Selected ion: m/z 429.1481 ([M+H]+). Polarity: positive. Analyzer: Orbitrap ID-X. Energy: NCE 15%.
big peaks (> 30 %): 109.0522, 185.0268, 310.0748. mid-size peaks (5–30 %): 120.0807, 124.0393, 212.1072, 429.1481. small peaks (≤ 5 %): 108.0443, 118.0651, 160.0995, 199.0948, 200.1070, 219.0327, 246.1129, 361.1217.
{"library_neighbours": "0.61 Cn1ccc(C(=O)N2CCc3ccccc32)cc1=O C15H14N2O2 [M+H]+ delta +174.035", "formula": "C22H24N2O5S", "precursor_ion": "C22H25N2O5S+", "fragments": "310.0748 C14H16NO5S+, 212.1072 C14H14NO+, 185.0268 C8H9O3S+, 120.0807 C8H10N+, 109.0522 C6H7NO+", "groups": "methoxy; aniline nitrogen; sulfonamide; benzene ring; furan", "smiles": "COc1ccc(OC)c(S(=O)(=O)NCC(c2ccco2)N2CCc3ccccc32)c1"}
